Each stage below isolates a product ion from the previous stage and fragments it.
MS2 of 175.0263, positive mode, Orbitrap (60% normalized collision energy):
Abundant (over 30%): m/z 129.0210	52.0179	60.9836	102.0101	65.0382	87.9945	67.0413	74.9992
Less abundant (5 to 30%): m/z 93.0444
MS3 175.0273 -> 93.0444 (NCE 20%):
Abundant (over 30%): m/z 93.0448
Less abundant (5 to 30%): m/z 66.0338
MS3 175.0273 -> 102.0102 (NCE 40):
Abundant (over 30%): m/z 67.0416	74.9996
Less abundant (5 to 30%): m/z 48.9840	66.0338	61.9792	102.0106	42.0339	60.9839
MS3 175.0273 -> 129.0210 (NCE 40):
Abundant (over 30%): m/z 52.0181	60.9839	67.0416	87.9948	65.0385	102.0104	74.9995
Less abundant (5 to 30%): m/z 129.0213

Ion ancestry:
C6H8ClN2O2+ -(CH3ClO2)-> C5H5N2+
C6H8ClN2O2+ -(CH2O2)-> C5H6ClN2+
1. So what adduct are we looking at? [M+H]+
2. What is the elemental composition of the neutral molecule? C6H7ClN2O2
3. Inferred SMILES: Cc1nn(CC(=O)O)cc1Cl
